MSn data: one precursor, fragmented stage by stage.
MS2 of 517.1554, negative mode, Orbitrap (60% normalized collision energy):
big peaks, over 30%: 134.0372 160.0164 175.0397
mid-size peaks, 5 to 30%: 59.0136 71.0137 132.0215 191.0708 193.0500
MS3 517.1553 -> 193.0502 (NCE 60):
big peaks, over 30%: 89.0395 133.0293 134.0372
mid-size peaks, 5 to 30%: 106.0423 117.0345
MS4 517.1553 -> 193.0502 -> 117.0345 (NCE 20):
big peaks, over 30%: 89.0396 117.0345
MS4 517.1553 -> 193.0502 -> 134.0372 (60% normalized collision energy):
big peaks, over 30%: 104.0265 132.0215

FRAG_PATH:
C22H29O14- -(C12H20O10)-> C10H9O4- -(C2H4O3)-> C8H5O-
C22H29O14- -(C12H20O10)-> C10H9O4- -(C2H3O2)-> C8H6O2-
- Anyone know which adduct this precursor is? [M-H]-
- Assigned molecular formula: C22H30O14
- Compound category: Hydroxycinnamic acids and derivatives
- Propose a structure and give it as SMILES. O(CC1OC(OC2(CO)OC(CO)C(O)C2O)C(O)C(O)C1O)C(=O)C=Cc1ccc(O)c(OC)c1
- Compound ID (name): Arillatose B
